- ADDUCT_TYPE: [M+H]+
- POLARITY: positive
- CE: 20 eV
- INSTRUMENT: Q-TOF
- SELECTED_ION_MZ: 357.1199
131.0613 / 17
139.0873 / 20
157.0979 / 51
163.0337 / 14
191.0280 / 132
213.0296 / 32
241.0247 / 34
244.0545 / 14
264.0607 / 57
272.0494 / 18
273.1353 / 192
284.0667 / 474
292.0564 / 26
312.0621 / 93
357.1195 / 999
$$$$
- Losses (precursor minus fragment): C2H7N (dimethylamine or ethylamine) to 312.0621
- Formula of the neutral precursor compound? C15H18F2N4O2S
- Functional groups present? amide, thioether, benzene ring, imidazole
- Predicted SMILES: CCNC(=O)C(C)NC(=O)Cn1c(SC(F)F)nc2ccccc21
